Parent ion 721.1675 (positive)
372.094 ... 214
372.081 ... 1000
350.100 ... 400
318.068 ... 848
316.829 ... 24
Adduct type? [2M+Na]+
Which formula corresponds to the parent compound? C16H16FN3O3S
Instrument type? Bruker timsTOF Pro 2
Which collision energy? stepped 20/40 eV
CCS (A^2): 230.3
